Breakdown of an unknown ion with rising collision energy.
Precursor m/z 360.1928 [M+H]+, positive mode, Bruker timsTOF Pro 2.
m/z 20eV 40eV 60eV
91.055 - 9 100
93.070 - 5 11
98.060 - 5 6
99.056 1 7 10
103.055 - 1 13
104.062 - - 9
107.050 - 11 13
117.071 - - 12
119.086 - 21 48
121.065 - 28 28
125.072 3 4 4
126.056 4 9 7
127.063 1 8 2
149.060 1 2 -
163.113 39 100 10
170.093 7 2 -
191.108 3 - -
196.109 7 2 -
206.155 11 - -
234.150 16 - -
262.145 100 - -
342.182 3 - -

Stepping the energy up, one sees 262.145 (C15H20NO3+) lose its lead to 91.055 (C7H7+).
Question: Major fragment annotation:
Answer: 262.145 C15H20NO3+, 234.150 C14H20NO2+, 206.155 C13H20NO+, 163.113 C11H15O+, 121.065 C8H9O+, 119.086 C9H11+, 117.071 C9H9+, 103.055 C8H7+
Question: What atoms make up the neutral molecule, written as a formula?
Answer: C19H25N3O4
Question: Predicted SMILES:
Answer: Cc1cc(NC(=O)CN(C)C(=O)C(C)Oc2cccc(C(C)C)c2)no1
Question: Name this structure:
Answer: N-methyl-N-{[(5-methyl-1,2-oxazol-3-yl)carbamoyl]methyl}-2-[3-(propan-2-yl)phenoxy]propanamide
